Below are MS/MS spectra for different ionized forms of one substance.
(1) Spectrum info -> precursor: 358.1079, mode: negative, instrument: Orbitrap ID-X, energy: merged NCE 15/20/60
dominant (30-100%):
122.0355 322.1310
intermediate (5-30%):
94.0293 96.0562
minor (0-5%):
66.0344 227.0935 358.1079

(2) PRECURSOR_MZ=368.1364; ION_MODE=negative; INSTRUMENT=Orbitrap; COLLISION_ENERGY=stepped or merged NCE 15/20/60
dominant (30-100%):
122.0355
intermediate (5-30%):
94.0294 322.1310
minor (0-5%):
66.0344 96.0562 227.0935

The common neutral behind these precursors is 323.1385 from 358.1079 as [M+Cl]-; 323.1382 from 368.1364 as [M+HCOO]-.
{"formula": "C17H17N5O2", "fragments": "from the [M+HCOO]- precursor, 322.1310 C17H16N5O2-; 227.0935 C12H11N4O-; 122.0355 C5H4N3O-; 96.0562 C4H6N3-; 94.0294 C5H4NO-", "smiles": "Cc1cn[nH]c1NC(=O)Nc1ccc(Cn2ccccc2=O)cc1"}
